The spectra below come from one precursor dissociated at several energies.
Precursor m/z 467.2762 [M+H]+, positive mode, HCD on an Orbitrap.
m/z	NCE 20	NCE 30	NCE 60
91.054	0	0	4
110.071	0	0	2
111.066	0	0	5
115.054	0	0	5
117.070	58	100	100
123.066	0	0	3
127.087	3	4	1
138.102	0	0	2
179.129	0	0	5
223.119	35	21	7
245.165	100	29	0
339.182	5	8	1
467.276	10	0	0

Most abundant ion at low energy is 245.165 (C15H21N2O+); at high energy it is 117.070 (C9H9+).
1. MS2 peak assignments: 245.165 C15H21N2O+, 223.119 C10H15N4O2+, 117.070 C9H9+
2. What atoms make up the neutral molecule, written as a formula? C25H34N6O3
3. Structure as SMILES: CC(=O)N1CCN(Cc2ccc(C(C)Nc3nccc(N4C(=O)OCC4C(C)C)n3)cc2)CC1
4. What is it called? Mutant IDH1 inhibitor
